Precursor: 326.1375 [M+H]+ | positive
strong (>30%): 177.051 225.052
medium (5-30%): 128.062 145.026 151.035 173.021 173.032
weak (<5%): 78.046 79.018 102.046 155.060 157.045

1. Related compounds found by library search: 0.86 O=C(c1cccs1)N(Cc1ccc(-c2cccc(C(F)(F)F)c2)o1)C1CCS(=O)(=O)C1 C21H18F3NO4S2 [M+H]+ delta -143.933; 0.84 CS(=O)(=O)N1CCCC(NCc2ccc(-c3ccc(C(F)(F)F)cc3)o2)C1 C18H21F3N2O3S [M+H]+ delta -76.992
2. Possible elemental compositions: C14H28ClNOS2 (+0.4 ppm), C9H17F2N7O4 (-2.4 ppm), C12H24FN3O2S2 (+2.5 ppm), C8H20F4N5O2P (+3.5 ppm), C17H18F3NO2 (+3.9 ppm); 25 CHNOPSFCl formulas within 5 ppm
3. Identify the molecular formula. C17H18F3NO2
4. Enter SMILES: FC(F)(F)c1cccc(-c2ccc(CNCC3CCCO3)o2)c1
5. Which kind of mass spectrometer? Orbitrap ID-X, MSn scans merged into one pseudo-MS2
6. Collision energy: merged NCE 15/20/40/60
